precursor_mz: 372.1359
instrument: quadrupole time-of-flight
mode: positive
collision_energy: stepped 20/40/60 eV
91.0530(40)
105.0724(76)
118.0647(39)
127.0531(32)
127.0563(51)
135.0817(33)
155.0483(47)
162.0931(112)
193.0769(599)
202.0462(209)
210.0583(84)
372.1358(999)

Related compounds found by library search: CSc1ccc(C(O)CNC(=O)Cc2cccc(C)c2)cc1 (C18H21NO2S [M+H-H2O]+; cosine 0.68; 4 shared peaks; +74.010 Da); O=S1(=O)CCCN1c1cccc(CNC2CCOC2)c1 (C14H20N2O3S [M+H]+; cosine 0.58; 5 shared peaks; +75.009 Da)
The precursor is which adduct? [M+Na]+
Neutral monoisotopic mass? 349.1460
Top-ranked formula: C17H23N3O3S
Give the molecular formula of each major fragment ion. 202.0462 C9H9NNaO3+, 193.0769 C8H14N2NaS+
What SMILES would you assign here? C(C)C(C)c1csc(N(C)C(=O)c2[nH]c(C)c(C(=O)OC)c2C)n1
Record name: methyl 5-{[4-(butan-2-yl)-1,3-thiazol-2-yl](methyl)carbamoyl}-2,4-dimethyl-1H-pyrrole-3-carboxylate
